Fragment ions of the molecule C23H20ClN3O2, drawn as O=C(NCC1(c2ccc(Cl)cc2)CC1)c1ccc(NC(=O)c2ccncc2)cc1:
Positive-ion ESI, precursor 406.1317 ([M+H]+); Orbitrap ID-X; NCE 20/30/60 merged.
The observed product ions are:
MAJOR, > 30 %	225.0659 [C13H9N2O2+] 121.0281 106.0284 [C6H4NO+]
MODERATE, 5–30 %	78.0335 [C5H4N+] 130.0774 [C10H10+] 111.0437 137.0150 [C8H6Cl+]
MINOR, ≤ 5 %	129.0696 [C10H9+]
